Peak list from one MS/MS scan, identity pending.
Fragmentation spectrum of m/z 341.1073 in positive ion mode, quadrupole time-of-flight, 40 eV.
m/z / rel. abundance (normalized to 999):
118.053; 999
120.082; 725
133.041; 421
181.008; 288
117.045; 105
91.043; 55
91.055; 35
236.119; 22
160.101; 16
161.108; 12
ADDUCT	[M+H]+
FORMULA	C17H16N4O2S
SMILES	Cc1cccc(N(CCC#N)S(=O)(=O)c2c[nH]c3ncccc23)c1
